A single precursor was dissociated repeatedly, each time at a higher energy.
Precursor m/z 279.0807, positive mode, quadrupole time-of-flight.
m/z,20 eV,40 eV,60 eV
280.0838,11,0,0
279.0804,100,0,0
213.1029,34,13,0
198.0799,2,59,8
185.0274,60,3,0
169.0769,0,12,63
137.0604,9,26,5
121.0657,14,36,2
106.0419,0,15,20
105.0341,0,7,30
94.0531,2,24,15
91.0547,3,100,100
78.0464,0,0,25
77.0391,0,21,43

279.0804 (C13H15N2O3S+) dominates at low energy and 91.0547 (C7H7+) at high energy.
{"adduct": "[M+H]+", "formula": "C13H14N2O3S", "smiles": "COc1ccc(S(=O)(=O)Nc2ccccn2)cc1C"}
